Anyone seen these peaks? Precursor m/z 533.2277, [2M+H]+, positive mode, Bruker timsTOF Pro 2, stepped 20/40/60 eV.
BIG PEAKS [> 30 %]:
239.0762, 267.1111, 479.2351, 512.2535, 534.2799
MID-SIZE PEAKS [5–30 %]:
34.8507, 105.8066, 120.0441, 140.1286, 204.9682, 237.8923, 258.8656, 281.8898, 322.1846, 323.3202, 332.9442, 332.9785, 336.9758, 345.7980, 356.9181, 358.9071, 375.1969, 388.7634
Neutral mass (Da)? 266.1089. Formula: C13H18N2O2S. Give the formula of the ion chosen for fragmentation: C26H37N4O4S2+. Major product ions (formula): 120.0441 C7H6NO+. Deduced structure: C(=O)(Nc1cccs1)NC1C2CCC(C2)C1CO.
